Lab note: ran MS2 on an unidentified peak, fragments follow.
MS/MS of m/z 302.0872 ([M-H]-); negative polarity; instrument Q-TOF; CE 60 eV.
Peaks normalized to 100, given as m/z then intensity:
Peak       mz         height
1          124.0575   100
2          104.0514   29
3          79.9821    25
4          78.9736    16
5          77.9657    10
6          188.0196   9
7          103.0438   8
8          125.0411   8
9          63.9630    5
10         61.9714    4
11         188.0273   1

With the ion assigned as [M-H]-, the free molecule has mass 302.0872 + 1.0073 = 303.0945.
Mass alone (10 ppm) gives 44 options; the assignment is C13H18FNO4S, error +1.4 ppm, RDBE 5.
What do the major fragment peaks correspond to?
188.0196 C7H7FNO2S-, loss of C6H10O2
79.9821 H2NO2S-, loss of C13H15FO2
78.9736 HNO2S-, loss of C13H16FO2
77.9657 NO2S-, loss of C13H17FO2
63.9630 O2S-, loss of C13H17FNO2
61.9714 NOS-, loss of C13H17FO3
Give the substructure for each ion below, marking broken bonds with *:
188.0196 *NS(=O)(=O)c1cc(C)cc(F)c1
79.9821 *NS(*)(=O)=O
78.9736 *NS(*)(=O)=O
77.9657 *NS(*)(=O)=O
Output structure Cc1cc(F)cc(S(=O)(=O)NCC(C(=O)O)C(C)C)c1, formula C13H18FNO4S.
